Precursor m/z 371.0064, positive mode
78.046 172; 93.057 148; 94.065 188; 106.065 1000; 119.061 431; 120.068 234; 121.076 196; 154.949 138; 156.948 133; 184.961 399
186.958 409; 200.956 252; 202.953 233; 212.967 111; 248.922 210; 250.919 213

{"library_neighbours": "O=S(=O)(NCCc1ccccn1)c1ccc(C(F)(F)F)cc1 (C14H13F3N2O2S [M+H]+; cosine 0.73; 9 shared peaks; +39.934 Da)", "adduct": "[M+H]+", "neutral_mass": "369.9987", "formula": "C14H15BrN2O3S", "fragments": "248.922 C7H6BrO3S+, 184.961 C7H6BrO+, 120.068 C7H8N2+, 119.061 C7H7N2+, 106.065 C7H8N+", "smiles": "COc1ccc(S(=O)(=O)NCCc2ccccn2)cc1Br", "instrument": "Bruker timsTOF Pro 2", "collision_energy": "40 eV", "ccs": "175.3"}
